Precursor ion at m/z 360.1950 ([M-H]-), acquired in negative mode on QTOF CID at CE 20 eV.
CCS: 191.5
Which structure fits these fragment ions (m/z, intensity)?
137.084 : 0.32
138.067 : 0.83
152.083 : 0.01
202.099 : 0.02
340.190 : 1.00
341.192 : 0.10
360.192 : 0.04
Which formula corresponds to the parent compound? C17H24FN7O. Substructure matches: amide, pyrrolidine, imidazole, pyrimidine. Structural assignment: Cc1nc(C(=O)N(C)CC2CC(F)CN2c2ccnc(N(C)C)n2)c[nH]1.
